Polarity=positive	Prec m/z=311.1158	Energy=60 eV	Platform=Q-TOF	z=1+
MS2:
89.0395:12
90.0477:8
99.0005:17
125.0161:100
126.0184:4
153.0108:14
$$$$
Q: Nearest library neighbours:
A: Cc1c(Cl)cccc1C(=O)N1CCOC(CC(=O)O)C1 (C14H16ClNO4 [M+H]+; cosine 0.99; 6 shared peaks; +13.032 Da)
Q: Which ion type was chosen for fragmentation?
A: [M+H]+
Q: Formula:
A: C15H19ClN2O3
Q: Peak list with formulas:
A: 153.0108 C8H6ClO+, 125.0161 C7H6Cl+, 90.0477 C7H6+, 89.0395 C7H5+
Q: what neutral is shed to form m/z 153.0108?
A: C7H14N2O2
Q: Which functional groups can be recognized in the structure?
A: amide; alcohol; benzene ring; piperidine; aryl chloride
Q: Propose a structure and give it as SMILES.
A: Cc1ccc(Cl)cc1C(=O)N1CCCC(O)(CC(N)=O)C1
